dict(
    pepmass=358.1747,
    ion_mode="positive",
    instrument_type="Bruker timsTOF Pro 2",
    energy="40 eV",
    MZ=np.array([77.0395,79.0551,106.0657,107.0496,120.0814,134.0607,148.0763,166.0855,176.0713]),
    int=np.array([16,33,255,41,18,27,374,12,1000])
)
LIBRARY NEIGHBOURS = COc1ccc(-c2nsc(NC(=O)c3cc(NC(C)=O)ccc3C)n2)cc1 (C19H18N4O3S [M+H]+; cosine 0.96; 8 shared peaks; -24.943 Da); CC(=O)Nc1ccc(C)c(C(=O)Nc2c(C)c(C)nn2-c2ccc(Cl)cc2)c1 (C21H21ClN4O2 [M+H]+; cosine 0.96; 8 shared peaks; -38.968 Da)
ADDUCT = [M+H]+
FORMULA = C17H22F3N3O2
RDBE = 7
GROUPS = amide; tertiary amine; benzene ring; pyrrolidine; trifluoromethyl
SMILES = FC(F)(F)CN1CCC(CNC(=O)c2cc(NC(C)=O)ccc2C)C1
